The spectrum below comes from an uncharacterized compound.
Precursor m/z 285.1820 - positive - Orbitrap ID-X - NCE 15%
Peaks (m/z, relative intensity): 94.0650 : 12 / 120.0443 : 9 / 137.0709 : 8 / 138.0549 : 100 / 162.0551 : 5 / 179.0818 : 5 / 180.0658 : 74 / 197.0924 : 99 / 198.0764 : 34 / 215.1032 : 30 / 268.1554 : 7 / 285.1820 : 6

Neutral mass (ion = [M+H]+): 285.1820 - 1.0073 = 284.1747 Da.
There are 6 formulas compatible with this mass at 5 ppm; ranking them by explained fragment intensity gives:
C14H24N2O4 +3.9 ppm, 76%
C12H26F2N2OS +4.7 ppm, 64%
C12H21FN6O -4.8 ppm, 8%
C15H20N6 -0.8 ppm, 5%
C14H24N2O4 accounts for m/z 138.0549 as C7H8NO2+, something the runner-up C12H26F2N2OS cannot do.
Note: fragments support C14H24N2O4 best. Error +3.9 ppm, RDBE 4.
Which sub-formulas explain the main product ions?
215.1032 C9H15N2O4+, loss of C5H10
198.0764 C9H12NO4+, loss of C5H13N
197.0924 C9H13N2O3+, loss of C5H12O
180.0658 C9H10NO3+, loss of C5H15NO
138.0549 C7H8NO2+, loss of C7H17NO2
120.0443 C7H6NO+, loss of C7H19NO3
94.0650 C6H8N+, loss of C8H17NO4
Observed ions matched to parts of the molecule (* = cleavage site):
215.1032 *OC1C=C(C(=O)O)CC(N)C1NC(C)=O
198.0764 *OC1C=C(C(=O)O)CC(*)C1NC(C)=O
197.0924 *C1C=C(C(=O)O)CC(N)C1NC(C)=O
180.0658 *C1C=C(C(=O)O)CC(*)C1NC(C)=O
Identified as Oseltamivir acid (C14H24N2O4); SMILES: C1=C(C(=O)O)CC(N)C(NC(C)=O)C1OC(CC)CC
Compound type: Carboxylic acids and derivatives / Amino acids, peptides, and analogues
